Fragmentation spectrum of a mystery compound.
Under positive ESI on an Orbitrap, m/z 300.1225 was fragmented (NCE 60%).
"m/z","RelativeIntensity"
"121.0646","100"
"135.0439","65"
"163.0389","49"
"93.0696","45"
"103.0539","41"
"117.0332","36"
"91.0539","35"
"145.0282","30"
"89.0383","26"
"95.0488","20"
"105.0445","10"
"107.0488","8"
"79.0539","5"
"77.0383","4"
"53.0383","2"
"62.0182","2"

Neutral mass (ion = [M+H]+): 300.1225 - 1.0073 = 299.1152 Da.
Mass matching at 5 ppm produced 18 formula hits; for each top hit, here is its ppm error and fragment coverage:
C12H18ClN5O2 +1.1 ppm, 93%
C11H18N5O3P +1.7 ppm, 100%
C17H17NO4 -1.8 ppm, 97%
C10H14FN7O3 +3.4 ppm, 100%
Coverage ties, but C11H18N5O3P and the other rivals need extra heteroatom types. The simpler C17H17NO4 is right (-1.8 ppm; RDBE 10).
Annotated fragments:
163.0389 C9H7O3+, loss of C8H11NO; caffeoyl acylium
135.0439 C8H7O2+, loss of C9H11NO2
121.0646 C8H9O+, loss of C9H9NO3
117.0332 C8H5O+, loss of C9H13NO3
103.0539 C8H7+, loss of C9H11NO4
93.0696 C7H9+, loss of C10H9NO4
91.0539 C7H7+, loss of C10H11NO4; benzyl/tropylium
Substructures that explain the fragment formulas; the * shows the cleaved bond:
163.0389 *C(=O)C=Cc1ccc(O)c(O)c1
135.0439 *C=Cc1ccc(O)c(O)c1
121.0646 *CCc1ccc(O)cc1
103.0539 *CCc1ccc(*)cc1
What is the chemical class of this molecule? Phenylpropanoids and polyketides / Cinnamic acids and derivatives
Where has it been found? Lycium chinense, Limoniastrum guyonianum, Ceratostigma willmottianum, Annona montana and others
Identification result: n-trans-caffeoyltyramine (C17H17NO4) with SMILES O=C(C=Cc1ccc(O)c(O)c1)NCCc1ccc(O)cc1.
